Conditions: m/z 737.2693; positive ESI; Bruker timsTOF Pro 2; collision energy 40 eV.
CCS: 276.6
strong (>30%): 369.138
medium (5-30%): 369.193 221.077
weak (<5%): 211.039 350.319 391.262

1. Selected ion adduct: [2M+H]+
2. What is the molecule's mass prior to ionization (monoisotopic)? 368.1307
3. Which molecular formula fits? C19H20N4O2S
